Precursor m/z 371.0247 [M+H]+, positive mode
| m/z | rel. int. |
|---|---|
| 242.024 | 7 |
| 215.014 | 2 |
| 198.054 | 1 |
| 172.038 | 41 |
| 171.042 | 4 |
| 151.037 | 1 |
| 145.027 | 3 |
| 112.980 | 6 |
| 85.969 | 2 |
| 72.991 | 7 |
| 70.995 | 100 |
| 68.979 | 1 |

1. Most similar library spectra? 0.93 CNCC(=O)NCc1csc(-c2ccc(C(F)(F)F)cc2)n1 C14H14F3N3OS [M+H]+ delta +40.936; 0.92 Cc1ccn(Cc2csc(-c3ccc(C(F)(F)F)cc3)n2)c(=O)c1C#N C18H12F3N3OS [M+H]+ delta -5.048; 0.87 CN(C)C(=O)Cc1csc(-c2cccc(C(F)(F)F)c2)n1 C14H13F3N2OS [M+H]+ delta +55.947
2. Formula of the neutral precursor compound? C14H9F3N4OS2
3. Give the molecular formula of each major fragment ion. 242.024 C11H7F3NS+, 112.980 C3HN2OS+
4. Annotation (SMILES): O=C(NCc1csc(-c2ccc(C(F)(F)F)cc2)n1)c1cnsn1
5. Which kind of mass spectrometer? Bruker timsTOF Pro 2
6. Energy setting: 60 eV
7. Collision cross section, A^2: 179.7
